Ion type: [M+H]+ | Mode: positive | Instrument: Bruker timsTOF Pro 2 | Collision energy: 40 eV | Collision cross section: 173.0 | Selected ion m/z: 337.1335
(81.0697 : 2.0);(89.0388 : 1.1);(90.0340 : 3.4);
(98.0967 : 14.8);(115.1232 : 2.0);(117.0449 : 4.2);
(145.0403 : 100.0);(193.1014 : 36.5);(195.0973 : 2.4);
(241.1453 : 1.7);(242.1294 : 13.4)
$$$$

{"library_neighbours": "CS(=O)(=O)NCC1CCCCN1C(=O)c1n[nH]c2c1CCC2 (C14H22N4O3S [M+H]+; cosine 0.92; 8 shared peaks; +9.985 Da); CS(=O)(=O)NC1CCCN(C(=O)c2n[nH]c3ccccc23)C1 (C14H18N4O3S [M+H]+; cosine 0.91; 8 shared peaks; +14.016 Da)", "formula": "C15H20N4O3S", "precursor_ion": "C15H21N4O3S+", "rdbe": "8", "smiles": "CS(=O)(=O)NCC1CCCCN1C(=O)c1n[nH]c2ccccc12"}
